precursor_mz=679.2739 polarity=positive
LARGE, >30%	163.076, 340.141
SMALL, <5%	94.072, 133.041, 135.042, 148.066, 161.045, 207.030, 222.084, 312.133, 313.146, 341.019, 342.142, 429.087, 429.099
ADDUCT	[2M+H]+
NEUTRAL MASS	339.1331
FORMULA	C17H17N5O3
SMILES	Cn1nnc2cc(C(=O)NCc3ccc4c(c3)OCCCO4)cnc21
INSTRUMENT	Bruker timsTOF Pro 2
COLLISION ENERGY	stepped 20/40/60 eV
CCS	241.0
